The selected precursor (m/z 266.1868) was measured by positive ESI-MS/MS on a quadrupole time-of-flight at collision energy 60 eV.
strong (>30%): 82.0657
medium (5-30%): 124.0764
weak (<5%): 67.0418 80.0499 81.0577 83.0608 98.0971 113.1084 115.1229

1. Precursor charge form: [M+H]+
2. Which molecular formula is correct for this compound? C14H23N3O2
3. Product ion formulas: 124.0764 C7H10NO+, 98.0971 C6H12N+, 82.0657 C5H8N+
4. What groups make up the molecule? amide; secondary amine; piperazine
5. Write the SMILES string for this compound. Cc1noc(C)c1C(C)C(=O)N1CC(C)NC(C)C1
